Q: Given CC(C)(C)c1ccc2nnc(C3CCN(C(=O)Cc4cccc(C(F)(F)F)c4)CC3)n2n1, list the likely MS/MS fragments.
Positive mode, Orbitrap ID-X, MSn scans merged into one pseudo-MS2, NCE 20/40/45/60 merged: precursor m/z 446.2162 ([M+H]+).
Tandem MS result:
204.1244 999 C10H14N5+
258.1714 724 C14H20N5+
82.0650 487 C5H8N+
177.1134 444 C9H13N4+
260.1870 435 C14H22N5+
57.0698 364 C4H9+
187.0978 279 C10H11N4+
446.2157 197 C23H27F3N5O+
202.1088 188 C10H12N5+
161.0821 173 C8H9N4+
426.2099 149 C23H26F2N5O+
99.0228 129 C8H3+
167.0303 116 C9H5F2O+
147.0351 107
121.0508 92 C5H5N4+
98.0150 77
